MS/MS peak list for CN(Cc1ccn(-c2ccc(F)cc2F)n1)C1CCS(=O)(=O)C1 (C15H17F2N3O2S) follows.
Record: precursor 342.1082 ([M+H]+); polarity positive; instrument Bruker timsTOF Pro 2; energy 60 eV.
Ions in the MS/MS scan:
- LARGE (>30%): 140.032; 153.039; 166.047; 193.058
- MEDIUM (5-30%): 113.021; 120.026; 126.032; 139.036; 141.031; 146.041; 148.031; 152.031; 164.035; 173.052; 192.050
- SMALL (<5%): 100.019; 119.030; 125.020; 191.042
Collision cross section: 174.8
